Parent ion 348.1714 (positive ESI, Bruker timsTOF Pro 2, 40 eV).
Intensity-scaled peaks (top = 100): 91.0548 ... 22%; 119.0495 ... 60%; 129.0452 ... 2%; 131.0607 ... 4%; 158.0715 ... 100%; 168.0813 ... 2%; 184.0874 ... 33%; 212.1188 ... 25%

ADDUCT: [M+H]+
FORMULA: C21H21N3O2
SMILES: Cc1ccccc1C(=O)OC1CCN(c2nncc3ccccc23)CC1
NAME: 1-(phthalazin-1-yl)piperidin-4-yl 2-methylbenzoate
